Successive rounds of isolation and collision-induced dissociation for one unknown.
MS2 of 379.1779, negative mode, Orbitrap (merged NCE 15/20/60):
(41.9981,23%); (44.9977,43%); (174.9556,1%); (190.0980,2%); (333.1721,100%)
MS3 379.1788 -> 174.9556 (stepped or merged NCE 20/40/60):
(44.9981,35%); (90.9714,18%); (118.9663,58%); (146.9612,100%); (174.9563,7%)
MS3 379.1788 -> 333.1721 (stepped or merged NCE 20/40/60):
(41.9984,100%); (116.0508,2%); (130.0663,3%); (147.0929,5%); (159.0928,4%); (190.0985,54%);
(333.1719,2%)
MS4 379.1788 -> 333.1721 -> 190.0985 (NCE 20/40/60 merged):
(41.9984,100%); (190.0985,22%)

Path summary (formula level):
C21H23N4O3- -(CH2O2)-> C20H21N4O- -(C10H9N)-> C10H12N3O-
adduct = [M+HCOO]-
formula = C20H22N4O
smiles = O=C(NCCc1c[nH]c2ccccc12)c1ccc(NCC2CC2)nc1
